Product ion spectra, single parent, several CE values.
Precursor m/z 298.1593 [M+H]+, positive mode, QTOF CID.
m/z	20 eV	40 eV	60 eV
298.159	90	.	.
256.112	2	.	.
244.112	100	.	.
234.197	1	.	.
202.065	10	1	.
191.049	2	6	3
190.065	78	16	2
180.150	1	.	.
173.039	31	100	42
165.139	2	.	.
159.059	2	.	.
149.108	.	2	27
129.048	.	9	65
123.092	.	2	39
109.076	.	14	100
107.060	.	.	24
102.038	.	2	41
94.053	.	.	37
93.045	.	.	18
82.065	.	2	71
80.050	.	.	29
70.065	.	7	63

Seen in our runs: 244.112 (C10H18N3O2S+) tops the low-energy scan, 109.076 (C6H9N2+) tops the high-energy scan.
{"fragments": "244.112 C10H18N3O2S+; 129.048 C5H9N2S+; 109.076 C6H9N2+; 107.060 C6H7N2+; 102.038 C4H8NS+; 94.053 C5H6N2+; 93.045 C5H5N2+; 82.065 C5H8N+", "formula": "C14H23N3O2S", "smiles": "CC(C)c1nc(S(=O)(=O)N(CC2CC2)CC2CC2)c[nH]1"}
